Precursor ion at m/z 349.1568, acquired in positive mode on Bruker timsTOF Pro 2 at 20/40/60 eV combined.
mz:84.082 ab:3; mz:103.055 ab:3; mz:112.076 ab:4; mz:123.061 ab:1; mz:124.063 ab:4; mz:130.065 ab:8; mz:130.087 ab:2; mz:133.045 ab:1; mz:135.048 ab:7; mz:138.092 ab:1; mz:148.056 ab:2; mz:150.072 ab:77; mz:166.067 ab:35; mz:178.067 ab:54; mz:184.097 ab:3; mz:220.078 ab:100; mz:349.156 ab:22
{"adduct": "[M+H]+", "neutral_mass": "348.1485", "formula": "C18H21FN2O4", "fragments": "220.078 C12H11FNO2+; 178.067 C10H9FNO+; 150.072 C9H9FN+", "smiles": "O=C(O)C1CCCN(C(=O)CCN2C(=O)CCc3cc(F)ccc32)C1"}
